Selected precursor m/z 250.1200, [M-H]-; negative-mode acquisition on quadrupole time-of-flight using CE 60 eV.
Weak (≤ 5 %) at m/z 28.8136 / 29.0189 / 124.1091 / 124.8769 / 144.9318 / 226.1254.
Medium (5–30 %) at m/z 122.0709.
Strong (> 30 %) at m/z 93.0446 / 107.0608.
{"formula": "C12H17N3O3", "fragments": "122.0709 C6H8N3-, 93.0446 C5H5N2-", "smiles": "OC(=O)CN(C(=O)c1ccnc(C)n1)C(C)CC"}
